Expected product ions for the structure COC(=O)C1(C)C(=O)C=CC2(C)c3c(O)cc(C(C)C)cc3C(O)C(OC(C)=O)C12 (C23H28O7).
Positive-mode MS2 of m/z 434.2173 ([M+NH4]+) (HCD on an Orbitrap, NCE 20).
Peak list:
LARGE (> 30 %): 297.149,325.144,339.159 | MEDIUM (5–30 %): 225.128,251.143,279.138,307.133,357.170,399.181 | SMALL (≤ 5 %): 211.112,237.091,239.143,265.086,269.154,311.165,321.148
